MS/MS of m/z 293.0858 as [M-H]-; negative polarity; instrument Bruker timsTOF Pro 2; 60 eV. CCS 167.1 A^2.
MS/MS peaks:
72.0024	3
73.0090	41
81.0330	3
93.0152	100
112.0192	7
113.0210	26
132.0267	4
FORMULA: C13H12F2N4O2
SMILES: Cn1cc(NC(=O)CNC(=O)c2cc(F)cc(F)c2)cn1
